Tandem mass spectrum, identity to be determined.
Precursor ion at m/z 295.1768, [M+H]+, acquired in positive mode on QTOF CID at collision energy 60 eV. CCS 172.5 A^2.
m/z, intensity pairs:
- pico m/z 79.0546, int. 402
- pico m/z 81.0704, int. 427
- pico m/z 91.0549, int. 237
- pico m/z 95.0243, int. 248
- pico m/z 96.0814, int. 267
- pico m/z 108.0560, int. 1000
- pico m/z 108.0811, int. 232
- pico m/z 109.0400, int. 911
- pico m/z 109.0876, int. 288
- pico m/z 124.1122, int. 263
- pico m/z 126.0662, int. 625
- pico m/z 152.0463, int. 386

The [M+H]+ assignment implies a neutral mass of 295.1768 - 1.0073 = 294.1695 Da.
My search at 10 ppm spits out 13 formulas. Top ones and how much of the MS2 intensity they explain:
C14H22N4O3 +1.1 ppm, 100%
C8H23N8O2P +4.6 ppm, 47%
C12H19FN8 -7.3 ppm, 93%
C14H22F4N2 -8.1 ppm, 47%
C12H21F3N4O +9.4 ppm, 55%
m/z 152.0463 -> C6H6N3O2+ (from C14H22N4O3); no match within C12H19FN8.
The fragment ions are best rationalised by C14H22N4O3 (delta +1.1 ppm, RDBE 6).
Formulas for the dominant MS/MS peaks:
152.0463 C6H6N3O2+, loss of C8H17NO
126.0662 C5H8N3O+, loss of C9H15NO2
124.1122 C8H14N+, loss of C6H9N3O3
109.0876 C7H11N+, loss of C7H12N3O3
109.0400 C5H5N2O+, loss of C9H18N2O2
108.0560 C5H6N3+, loss of C9H17NO3
96.0814 C6H10N+, loss of C8H13N3O3
81.0704 C6H9+, loss of C8H14N4O3
79.0546 C6H7+, loss of C8H16N4O3
Best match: COc1nccc(NC(=O)N2CCC(O)CC(C)(C)C2)n1 [C14H22N4O3]
